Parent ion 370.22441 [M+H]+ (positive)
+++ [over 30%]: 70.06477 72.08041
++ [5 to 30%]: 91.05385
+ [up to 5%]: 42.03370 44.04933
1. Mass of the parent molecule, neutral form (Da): 369.2165
2. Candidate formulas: C15H30F3N5S (-0.7 ppm), C11H29FN9O2P (+1.5 ppm), C20H27N5O2 (+1.8 ppm), C19H32ClN3O2 (-3.2 ppm); 16 CHNOPSFCl formulas within 5 ppm
3. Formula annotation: C20H27N5O2
4. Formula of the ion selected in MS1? C20H28N5O2+
5. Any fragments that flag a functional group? 91.05385 = benzyl/tropylium; 70.06477 = pyrrolinium (proline/pyrrolidine immonium)
6. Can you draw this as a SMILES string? C(Cn1ccc(NC(=O)C2CCCN2C(=O)Cc2ccccc2)n1)N(C)C
7. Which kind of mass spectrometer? Orbitrap ID-X
8. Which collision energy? NCE 60%
